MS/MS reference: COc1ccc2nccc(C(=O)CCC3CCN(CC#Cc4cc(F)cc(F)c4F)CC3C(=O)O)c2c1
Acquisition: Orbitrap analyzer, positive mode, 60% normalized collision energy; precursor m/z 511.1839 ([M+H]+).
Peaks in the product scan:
[[82.065,0.03] [C5H8N+] [94.065,0.04] [C6H8N+] [95.073,0.17] [C6H9N+] [114.091,0.11] [C6H12NO+] [158.060,0.11] [C10H8NO+] [159.068,0.05] [C10H9NO+] [160.076,0.17] [C10H10NO+] [169.026,1.00] [C9H4F3+] [186.055,0.09] [C11H8NO2+] [186.092,0.04] [C12H12NO+] [198.053,0.04] [C10H7F3N+] [202.087,0.12] [C12H12NO2+] [212.069,0.06] [C11H9F3N+] [214.087,0.05] [C13H12NO2+] [250.084,0.07] [C14H11F3N+] [268.134,0.05]]
